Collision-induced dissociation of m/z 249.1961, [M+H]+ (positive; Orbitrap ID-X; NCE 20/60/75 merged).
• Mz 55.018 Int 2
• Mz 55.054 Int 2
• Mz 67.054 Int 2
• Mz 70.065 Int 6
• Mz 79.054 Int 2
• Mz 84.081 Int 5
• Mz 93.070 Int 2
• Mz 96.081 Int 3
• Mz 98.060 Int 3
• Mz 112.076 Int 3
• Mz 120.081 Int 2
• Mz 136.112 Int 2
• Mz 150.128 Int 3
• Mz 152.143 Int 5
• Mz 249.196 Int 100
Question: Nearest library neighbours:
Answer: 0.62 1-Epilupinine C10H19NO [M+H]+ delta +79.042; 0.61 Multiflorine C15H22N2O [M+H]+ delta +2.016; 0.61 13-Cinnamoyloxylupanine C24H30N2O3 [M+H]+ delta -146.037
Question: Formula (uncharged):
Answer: C15H24N2O
Question: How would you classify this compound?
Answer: Matrine alkaloids
Question: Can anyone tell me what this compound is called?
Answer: Sophoridine
Question: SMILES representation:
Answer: C12CCCC(=O)N1CC1CCCN3CCCC2C13
